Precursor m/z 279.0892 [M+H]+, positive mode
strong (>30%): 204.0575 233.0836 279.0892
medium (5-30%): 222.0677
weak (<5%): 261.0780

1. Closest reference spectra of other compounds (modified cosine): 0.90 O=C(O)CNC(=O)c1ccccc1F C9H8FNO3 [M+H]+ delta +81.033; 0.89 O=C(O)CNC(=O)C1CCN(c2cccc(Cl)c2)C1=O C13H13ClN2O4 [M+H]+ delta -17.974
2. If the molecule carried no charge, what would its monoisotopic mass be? 278.0815
3. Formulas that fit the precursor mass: C12H11FN4O3 (+1.5 ppm), C12H14N4O2S (-6.6 ppm), C20H10N2 (-8.9 ppm), C6H16ClFN4O5 (+9.3 ppm); 38 CHNOPSFCl formulas within 10 ppm
4. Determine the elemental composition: C12H11FN4O3
5. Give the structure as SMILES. n1c(C(=O)NCC(=O)O)nn(-c2ccc(F)cc2)c1C
6. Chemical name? 2-{[1-(4-fluorophenyl)-5-methyl-1H-1,2,4-triazol-3-yl]formamido}acetic acid
7. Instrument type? Bruker timsTOF Pro 2
8. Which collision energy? 20 eV
9. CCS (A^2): 164.7
